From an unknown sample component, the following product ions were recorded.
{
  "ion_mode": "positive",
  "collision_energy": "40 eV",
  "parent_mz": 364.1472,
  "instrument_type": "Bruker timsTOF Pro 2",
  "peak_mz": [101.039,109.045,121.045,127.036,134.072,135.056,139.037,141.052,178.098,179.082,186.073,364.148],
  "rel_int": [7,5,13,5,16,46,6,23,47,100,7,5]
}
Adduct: [M+H]+
Formula: C18H19F2N3O3
Smiles: Fc1cccc(F)c1C1(NC(=O)c2n[nH]c3c2CC(C)OC3C)COC1
